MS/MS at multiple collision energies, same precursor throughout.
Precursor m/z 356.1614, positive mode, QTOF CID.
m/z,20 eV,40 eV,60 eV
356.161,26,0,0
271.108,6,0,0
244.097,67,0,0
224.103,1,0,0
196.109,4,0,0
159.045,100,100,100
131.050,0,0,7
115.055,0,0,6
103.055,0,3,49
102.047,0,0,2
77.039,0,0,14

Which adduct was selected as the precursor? [M+H]+. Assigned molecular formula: C19H21N3O4. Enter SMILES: C1COCC(c2nnc(C(C)C)o2)N1C(=O)c1oc2ccccc2c1C.
